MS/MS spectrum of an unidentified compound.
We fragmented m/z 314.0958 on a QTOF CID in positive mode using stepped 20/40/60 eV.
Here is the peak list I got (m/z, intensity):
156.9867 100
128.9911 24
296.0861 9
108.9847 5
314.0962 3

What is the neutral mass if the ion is [M+H]+? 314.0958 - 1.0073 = 313.0885 Da.
Formula: C15H17ClFNO3, +1.4 ppm, RDBE 7 (one of 53 candidates at 10 ppm).
Fragment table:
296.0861 C15H16ClFNO2+, loss of water (H2O)
156.9867 C7H3ClFO+, loss of C8H15NO2
128.9911 C6H3ClF+, loss of C9H15NO3
Fragment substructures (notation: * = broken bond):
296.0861 *C(=O)CCC1CCCCN1C(=O)c1cc(Cl)ccc1F
156.9867 *C(=O)c1cc(Cl)ccc1F
128.9911 *c1cc(Cl)ccc1F
Structure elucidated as O=C(O)CCC1CCCCN1C(=O)c1cc(Cl)ccc1F; its formula is C15H17ClFNO3.
